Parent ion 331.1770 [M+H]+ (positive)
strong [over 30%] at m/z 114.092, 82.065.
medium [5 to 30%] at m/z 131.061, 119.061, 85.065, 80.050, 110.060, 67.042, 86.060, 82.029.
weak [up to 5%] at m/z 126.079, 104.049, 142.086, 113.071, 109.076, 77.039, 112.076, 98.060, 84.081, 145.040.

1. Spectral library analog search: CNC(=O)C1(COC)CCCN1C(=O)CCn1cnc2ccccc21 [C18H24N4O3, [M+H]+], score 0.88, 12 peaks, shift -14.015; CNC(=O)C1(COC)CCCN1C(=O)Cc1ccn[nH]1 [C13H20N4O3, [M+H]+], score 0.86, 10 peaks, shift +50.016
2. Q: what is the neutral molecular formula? C17H22N4O3
3. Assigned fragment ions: 131.061 C8H7N2+, 114.092 C6H12NO+, 82.065 C5H8N+
4. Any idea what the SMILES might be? COCC1(C(N)=O)CCCN1C(=O)CCn1cnc2ccccc21
5. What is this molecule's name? 1-[3-(1H-1,3-benzodiazol-1-yl)propanoyl]-2-(methoxymethyl)pyrrolidine-2-carboxamide
6. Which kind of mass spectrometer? Bruker timsTOF Pro 2
7. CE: 60 eV
8. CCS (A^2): 173.6
